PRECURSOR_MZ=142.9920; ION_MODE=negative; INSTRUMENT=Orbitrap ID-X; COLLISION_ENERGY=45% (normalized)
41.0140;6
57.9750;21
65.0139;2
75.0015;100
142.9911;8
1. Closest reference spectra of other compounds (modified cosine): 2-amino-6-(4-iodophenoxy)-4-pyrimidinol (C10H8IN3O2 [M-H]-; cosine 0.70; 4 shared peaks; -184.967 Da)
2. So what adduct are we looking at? [M-H]-
3. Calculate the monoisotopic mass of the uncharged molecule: 143.9993
4. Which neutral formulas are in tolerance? C4H4N2O2S (-0.5 ppm), C3H6ClFO3 (+2.3 ppm)
5. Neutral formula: C4H4N2O2S
6. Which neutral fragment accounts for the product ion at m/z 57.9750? C3H3NO2
7. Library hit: 2-THIOBARBITURIC ACID
8. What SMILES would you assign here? O=C1CC(=O)NC(S)=N1
